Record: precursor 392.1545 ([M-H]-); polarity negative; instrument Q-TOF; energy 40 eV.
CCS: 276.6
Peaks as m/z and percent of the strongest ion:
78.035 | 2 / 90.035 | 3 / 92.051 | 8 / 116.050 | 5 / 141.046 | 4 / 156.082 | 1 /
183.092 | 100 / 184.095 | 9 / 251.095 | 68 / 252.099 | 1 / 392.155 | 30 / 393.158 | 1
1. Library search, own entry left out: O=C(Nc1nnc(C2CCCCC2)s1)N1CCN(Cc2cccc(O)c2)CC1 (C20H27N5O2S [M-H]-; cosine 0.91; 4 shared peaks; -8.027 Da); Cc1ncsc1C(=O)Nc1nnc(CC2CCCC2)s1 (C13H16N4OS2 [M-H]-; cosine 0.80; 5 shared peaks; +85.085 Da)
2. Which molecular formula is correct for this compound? C21H23N5OS
3. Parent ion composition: C21H22N5OS-
4. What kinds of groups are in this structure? amide; tertiary amine; benzene ring; pyrrolidine; pyrazole; thiazole
5. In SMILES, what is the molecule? O=C(Nc1nc(CN2CCCC2)cs1)c1cc(C2CC2)nn1-c1ccccc1
